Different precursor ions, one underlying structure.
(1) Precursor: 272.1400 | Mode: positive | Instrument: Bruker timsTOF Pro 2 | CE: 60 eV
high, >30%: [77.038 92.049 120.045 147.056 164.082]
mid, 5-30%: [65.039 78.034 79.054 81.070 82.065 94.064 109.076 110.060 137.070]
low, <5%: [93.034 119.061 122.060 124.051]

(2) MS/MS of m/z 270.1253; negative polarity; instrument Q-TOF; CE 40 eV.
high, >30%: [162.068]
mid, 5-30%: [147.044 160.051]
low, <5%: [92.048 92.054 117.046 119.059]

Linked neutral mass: 271.1327 from 272.1400 as [M+H]+, 271.1326 from 270.1253 as [M-H]-
formula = C15H17N3O2
fragments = from the [M-H]- precursor, 162.068 C8H8N3O-, 160.051 C8H6N3O-
name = N-{5,6-dimethylfuro[2,3-d]pyrimidin-4-yl}hept-6-ynamide
smiles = C#CCCCCC(=O)Nc1ncnc2oc(C)c(C)c12
